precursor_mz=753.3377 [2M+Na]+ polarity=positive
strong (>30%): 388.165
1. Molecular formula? C21H23N3O3
2. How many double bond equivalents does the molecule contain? 12
3. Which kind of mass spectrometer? Bruker timsTOF Pro 2
4. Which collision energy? 60 eV
5. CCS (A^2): 267.4
